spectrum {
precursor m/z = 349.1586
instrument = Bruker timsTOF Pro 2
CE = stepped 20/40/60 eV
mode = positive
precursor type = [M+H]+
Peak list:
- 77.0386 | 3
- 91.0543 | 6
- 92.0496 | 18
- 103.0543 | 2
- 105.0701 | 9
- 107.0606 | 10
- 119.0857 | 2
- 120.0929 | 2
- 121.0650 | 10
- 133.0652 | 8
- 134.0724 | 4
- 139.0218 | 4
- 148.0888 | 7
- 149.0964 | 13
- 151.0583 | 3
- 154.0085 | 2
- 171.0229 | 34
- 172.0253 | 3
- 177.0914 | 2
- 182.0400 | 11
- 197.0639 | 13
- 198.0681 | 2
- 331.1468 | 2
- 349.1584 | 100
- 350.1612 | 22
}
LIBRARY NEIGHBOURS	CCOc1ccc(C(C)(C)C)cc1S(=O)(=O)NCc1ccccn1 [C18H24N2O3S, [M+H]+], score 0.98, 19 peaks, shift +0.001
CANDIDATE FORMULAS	C26H20O (-0.3 ppm), C18H24N2O3S (+1.6 ppm), C13H25ClN6OS (+4.1 ppm), C11H18F6N6 (+4.6 ppm); 68 CHNOPSFCl formulas within 10 ppm
FORMULA	C18H24N2O3S
PRECURSOR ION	C18H25N2O3S+
FRAGMENTS	197.0639 C10H13O2S+, 182.0400 C9H10O2S+, 149.0964 C10H13O+, 148.0888 C10H12O+, 121.0650 C8H9O+, 107.0606 C6H7N2+, 105.0701 C8H9+, 92.0496 C6H6N+
SMILES	c1ccnc(CNS(=O)(=O)c2ccc(OCC)c(C(C)(C)C)c2)c1
